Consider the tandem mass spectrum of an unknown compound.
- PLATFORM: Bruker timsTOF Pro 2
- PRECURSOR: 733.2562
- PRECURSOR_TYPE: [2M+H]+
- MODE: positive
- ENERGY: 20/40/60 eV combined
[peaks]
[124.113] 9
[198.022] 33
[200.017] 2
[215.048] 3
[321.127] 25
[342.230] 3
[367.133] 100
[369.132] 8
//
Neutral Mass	366.1249
Precursor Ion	C34H45N4O10S2+
Fragments	198.022 C8H8NO3S+; 124.113 C8H14N+
Formula	C17H22N2O5S
Rdbe	8
Groups	carboxylic acid, amide, sulfonamide, benzene ring, pyrrolidine
Smiles	Cc1cc(C(=O)N2C(C(=O)O)CC3CCCCC32)ccc1S(N)(=O)=O
